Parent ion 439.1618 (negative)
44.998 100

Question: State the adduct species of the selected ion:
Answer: [M+HCOO]-
Question: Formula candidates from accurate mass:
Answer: C21H22N4O4 (-1.3 ppm), C14H27FN6O2S2 (+3.8 ppm), C16H31ClF3O3P (-3.9 ppm); 60 CHNOPSFCl formulas within 5 ppm
Question: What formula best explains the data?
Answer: C21H22N4O4
Question: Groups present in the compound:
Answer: amide; alcohol; benzene ring; piperidine; pyrazole
Question: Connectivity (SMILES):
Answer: Cn1cc2c(n1)C(O)CC1(CCN(C(=O)c3ccc(-c4cnco4)cc3)CC1)O2
Question: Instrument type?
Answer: Orbitrap ID-X
Question: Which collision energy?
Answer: NCE 30
